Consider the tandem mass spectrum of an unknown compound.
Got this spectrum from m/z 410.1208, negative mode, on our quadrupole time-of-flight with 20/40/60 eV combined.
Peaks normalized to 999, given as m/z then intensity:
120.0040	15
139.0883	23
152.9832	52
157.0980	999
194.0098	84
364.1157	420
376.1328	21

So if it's [M+HCOO]-, the molecule itself is 410.1208 - 44.9982 = 365.1226 Da.
Elemental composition C17H23N3O2S2 (-1.6 ppm, RDBE 8), picked from 99 formulas within 10 ppm.
MS2 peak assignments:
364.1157 C17H22N3O2S2-, loss of formic acid from the adduct (CH2O2)
194.0098 C9H8NS2-, loss of C9H16N2O4
157.0980 C7H13N2O2-, loss of C11H11NO2S2
Here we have 2,2-dimethyl-N-[({2-[5-(2-methyl-1,3-thiazol-4-yl)thiophen-2-yl]ethyl}carbamoyl)methyl]propanamide, C17H23N3O2S2, whose SMILES is Cc1nc(-c2ccc(CCNC(=O)CNC(=O)C(C)(C)C)s2)cs1.
